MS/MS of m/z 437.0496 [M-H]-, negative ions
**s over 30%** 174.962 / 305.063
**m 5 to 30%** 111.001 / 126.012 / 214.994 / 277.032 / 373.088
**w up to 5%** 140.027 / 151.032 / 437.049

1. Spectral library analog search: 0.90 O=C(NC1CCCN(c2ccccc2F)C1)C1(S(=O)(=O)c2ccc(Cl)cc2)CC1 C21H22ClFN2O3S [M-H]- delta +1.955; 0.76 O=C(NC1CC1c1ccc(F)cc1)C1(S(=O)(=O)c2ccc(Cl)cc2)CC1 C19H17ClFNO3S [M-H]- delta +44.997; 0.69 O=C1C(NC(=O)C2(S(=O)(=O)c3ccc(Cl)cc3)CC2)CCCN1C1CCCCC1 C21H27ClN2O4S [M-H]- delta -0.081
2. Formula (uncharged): C20H20Cl2N2O3S
3. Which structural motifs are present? amide, sulfone, aniline nitrogen, benzene ring, pyrrolidine, aryl chloride
4. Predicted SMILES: O=C(NC1CCN(c2ccc(Cl)cc2)C1)C1(S(=O)(=O)c2ccc(Cl)cc2)CC1
5. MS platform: Bruker timsTOF Pro 2
6. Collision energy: stepped 20/40/60 eV
7. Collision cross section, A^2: 196.5
